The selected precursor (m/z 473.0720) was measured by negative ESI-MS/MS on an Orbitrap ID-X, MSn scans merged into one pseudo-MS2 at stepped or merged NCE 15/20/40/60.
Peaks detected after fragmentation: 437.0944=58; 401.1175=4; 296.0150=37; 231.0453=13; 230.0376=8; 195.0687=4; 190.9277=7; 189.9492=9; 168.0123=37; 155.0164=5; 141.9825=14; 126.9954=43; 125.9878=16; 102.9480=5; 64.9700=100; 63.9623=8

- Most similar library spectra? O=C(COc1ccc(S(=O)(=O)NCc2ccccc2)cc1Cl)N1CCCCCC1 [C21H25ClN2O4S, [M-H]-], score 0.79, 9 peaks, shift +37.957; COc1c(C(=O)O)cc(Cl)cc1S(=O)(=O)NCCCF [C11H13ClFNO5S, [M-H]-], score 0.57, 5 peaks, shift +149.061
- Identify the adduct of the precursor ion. [M+Cl]-
- Formula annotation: C20H23ClN2O5S
- Determine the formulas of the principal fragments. 437.0944 C20H22ClN2O5S-, 401.1175 C20H21N2O5S-, 64.9700 HO2S-, 63.9623 O2S-
- Annotated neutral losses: ClH (hydrogen chloride) to 437.0944
- Contained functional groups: amide; sulfonamide; benzene ring; aryl chloride
- Molecular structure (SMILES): O=C(COc1ccc(S(=O)(=O)NCc2ccccc2)cc1Cl)NCC1CCCO1
